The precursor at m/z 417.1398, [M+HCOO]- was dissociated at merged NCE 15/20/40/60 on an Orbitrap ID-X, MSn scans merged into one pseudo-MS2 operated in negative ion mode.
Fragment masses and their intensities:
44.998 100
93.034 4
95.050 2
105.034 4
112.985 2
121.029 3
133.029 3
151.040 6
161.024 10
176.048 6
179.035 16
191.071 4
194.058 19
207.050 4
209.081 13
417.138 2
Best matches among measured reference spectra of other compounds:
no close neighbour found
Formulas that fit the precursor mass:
C17H24O9 (-1.2 ppm), C11H25N4O8P (+1.6 ppm), C21H25ClN2S (-3.0 ppm), C17H28Cl2F2O2 (-5.0 ppm); 53 CHNOPSFCl formulas within 5 ppm
Deduce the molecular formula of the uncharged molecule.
C17H24O9
Class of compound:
Organic oxygen compounds > Organooxygen compounds > Carbohydrates and carbohydrate conjugates
Tentative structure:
COc1cc(C=CCO)cc(OC)c1OC1OC(CO)C(O)C(O)C1O
Name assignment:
Syringin
